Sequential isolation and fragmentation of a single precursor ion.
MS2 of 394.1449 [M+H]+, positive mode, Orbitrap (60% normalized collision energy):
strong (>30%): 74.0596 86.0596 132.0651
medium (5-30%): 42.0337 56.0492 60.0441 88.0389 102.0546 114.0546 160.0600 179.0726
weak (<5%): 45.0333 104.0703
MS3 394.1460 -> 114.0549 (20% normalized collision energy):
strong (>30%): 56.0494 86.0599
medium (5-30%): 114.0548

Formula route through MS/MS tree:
C14H24N3O10+ -(C9H16N2O8)-> C5H8NO2+
Question: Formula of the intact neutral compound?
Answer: C14H23N3O10
Question: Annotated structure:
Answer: O=C(O)CN(CCN(CC(=O)O)CC(=O)O)CCN(CC(=O)O)CC(=O)O
Question: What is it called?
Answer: Pentetic acid
